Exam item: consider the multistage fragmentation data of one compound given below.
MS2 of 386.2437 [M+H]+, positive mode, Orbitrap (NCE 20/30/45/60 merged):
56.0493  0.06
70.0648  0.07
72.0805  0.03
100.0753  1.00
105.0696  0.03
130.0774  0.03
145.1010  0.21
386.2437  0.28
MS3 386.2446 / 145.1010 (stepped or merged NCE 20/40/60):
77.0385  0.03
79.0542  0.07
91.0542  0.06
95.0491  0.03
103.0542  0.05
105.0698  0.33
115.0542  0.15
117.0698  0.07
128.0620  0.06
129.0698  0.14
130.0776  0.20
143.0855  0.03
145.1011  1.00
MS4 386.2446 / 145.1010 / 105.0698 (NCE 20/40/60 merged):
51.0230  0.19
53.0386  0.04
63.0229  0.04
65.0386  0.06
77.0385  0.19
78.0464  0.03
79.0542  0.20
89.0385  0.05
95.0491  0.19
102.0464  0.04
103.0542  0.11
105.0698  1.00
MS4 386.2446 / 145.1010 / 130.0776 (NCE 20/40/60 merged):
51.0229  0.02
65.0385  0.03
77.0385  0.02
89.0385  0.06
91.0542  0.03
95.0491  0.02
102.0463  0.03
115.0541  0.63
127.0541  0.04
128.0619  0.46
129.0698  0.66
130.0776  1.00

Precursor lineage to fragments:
C22H32N3O3+, minus C11H19N3O3 gives C11H13+, minus C3H4 gives C8H9+
C22H32N3O3+, minus C11H19N3O3 gives C11H13+, minus CH3 gives C10H10+
1. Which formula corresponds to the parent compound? C22H31N3O3
2. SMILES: Cc1cc(C)cc(C2(C(=O)N3CCN(C(=O)CN4CCOCC4)CC3)CC2)c1
